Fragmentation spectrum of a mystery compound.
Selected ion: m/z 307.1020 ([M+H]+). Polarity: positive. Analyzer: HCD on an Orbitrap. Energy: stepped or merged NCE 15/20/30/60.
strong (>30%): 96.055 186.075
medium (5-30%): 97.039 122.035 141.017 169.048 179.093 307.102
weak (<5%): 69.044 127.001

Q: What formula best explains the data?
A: C14H15FN4OS
Q: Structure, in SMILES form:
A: O=C(NCCCSc1ccc(F)cc1)Nc1ncccn1
